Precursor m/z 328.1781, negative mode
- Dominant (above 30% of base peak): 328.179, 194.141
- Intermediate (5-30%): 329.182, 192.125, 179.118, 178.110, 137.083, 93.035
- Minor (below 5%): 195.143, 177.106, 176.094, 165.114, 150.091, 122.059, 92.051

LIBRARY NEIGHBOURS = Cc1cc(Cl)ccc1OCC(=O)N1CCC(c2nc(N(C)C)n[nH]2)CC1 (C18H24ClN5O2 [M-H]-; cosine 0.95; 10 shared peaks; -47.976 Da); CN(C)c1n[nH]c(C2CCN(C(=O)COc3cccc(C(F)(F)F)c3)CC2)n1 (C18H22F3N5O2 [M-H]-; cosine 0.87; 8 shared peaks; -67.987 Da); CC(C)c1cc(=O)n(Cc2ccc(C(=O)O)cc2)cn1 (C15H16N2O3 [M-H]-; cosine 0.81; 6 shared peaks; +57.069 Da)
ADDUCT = [M-H]-
NEUTRAL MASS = 329.1852
CANDIDATE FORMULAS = C17H23N5O2 (+0.6 ppm), C11H25F2N5O4 (-6.3 ppm), C10H28N5O5P (+7.8 ppm); 26 CHNOPSFCl formulas within 10 ppm
FORMULA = C17H23N5O2
RDBE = 9
GROUPS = amide; benzene ring; piperidine
SMILES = CN(C)c1n[nH]c(C2CCN(C(=O)COc3ccccc3)CC2)n1
NAME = 1-{4-[3-(dimethylamino)-1H-1,2,4-triazol-5-yl]piperidin-1-yl}-2-phenoxyethan-1-one
INSTRUMENT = Bruker timsTOF Pro 2
COLLISION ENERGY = 20/40/60 eV combined
CCS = 188.2
